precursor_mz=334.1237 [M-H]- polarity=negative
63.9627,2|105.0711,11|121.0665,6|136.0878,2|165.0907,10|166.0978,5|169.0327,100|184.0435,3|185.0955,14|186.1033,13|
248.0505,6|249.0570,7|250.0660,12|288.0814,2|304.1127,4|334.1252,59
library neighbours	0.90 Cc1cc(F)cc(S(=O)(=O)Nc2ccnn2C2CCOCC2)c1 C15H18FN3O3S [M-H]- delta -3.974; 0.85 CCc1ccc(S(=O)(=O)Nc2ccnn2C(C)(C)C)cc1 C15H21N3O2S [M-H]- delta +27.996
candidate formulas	C16H19ClFN5 (-1.0 ppm), C16H21N3O3S (+1.8 ppm), C21H18FNO2 (-3.5 ppm), C16H24ClF2NS (+7.1 ppm); 59 CHNOPSFCl formulas within 10 ppm
formula	C16H21N3O3S
fragments	250.0660 C11H12N3O2S-, 169.0327 C8H9O2S-, 105.0711 C8H9-
smiles	CCc1cccc(S(=O)(=O)Nc2ccnn2C2CCCOC2)c1
instrument	Bruker timsTOF Pro 2
collision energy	40 eV
ccs	179.1
